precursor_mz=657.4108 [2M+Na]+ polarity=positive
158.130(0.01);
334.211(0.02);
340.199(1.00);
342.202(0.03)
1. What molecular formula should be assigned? C18H27N3O2
2. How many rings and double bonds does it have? 7
3. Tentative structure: N(C)C(=O)c1ccc(C)c(NC(=O)C(N)CC2CCCCC2)c1
4. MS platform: Bruker timsTOF Pro 2
5. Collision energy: stepped 20/40/60 eV
6. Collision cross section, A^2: 257.0
